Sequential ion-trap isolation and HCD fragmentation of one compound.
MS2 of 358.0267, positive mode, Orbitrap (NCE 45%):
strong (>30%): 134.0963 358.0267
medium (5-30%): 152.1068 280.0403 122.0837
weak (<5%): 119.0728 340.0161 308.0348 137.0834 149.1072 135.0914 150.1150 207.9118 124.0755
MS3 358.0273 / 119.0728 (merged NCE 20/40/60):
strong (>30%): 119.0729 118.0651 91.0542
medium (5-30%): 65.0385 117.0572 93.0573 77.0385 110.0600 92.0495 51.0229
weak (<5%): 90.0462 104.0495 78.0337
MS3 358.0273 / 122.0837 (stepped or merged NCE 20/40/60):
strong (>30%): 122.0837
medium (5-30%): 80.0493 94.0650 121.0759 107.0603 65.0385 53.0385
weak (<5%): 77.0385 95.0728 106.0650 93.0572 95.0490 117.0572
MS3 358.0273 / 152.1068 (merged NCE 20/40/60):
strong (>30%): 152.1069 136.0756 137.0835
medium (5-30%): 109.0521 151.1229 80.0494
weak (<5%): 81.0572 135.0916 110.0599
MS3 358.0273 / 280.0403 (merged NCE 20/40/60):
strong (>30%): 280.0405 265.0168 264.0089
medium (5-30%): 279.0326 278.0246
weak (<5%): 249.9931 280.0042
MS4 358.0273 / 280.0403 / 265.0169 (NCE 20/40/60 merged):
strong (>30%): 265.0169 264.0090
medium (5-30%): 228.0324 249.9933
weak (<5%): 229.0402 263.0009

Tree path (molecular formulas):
C15H15Cl3N3O+, minus C7H6Cl3N2O gives C8H9N+
C15H15Cl3N3O+, minus C2H3ClO gives C13H12Cl2N3+, minus CH3 gives C12H9Cl2N3+
ADDUCT: [M+H]+
FORMULA: C15H14Cl3N3O
SMILES: Cc1ccnc(C(C)C)c1NC(=O)c1cc(Cl)c(Cl)nc1Cl
